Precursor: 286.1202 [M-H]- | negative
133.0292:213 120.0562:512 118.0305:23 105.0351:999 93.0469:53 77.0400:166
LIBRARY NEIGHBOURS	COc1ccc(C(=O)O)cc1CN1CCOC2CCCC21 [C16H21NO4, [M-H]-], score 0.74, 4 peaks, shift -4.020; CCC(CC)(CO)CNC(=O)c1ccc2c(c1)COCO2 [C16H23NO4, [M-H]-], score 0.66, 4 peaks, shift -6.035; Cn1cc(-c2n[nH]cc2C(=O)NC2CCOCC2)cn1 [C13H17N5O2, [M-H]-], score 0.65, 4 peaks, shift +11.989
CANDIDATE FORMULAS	C15H17N3O3 (+1.7 ppm), C13H19F2N3S (+2.4 ppm), C10H23F2N3S2 (-9.3 ppm); 28 CHNOPSFCl formulas within 10 ppm
FORMULA	C15H17N3O3
SMILES	COC(C(=O)N1CCc2[nH]ncc2C1)c1ccc(O)cc1
INSTRUMENT	Bruker timsTOF Pro 2
COLLISION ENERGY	40 eV
CCS	170.3
